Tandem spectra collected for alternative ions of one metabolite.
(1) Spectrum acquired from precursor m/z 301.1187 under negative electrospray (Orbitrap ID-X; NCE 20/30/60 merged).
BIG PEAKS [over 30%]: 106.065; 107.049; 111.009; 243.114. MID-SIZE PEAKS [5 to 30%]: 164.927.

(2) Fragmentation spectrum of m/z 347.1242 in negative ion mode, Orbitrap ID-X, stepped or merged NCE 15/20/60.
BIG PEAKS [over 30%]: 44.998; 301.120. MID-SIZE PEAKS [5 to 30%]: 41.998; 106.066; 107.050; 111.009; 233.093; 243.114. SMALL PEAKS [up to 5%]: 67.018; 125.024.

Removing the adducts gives 302.1260 from 301.1187 as [M-H]-; 302.1260 from 347.1242 as [M+HCOO]-.
Q: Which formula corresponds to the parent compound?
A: C16H18N2O4
Q: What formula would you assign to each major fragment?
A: from the [M+HCOO]- precursor, 301.120 C16H17N2O4-, 243.114 C14H15N2O2-, 233.093 C12H13N2O3-, 107.050 C7H7O-, 41.998 CNO-
Q: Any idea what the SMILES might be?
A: Cc1ccc(OCC(=O)NCCNC(=O)c2ccco2)cc1
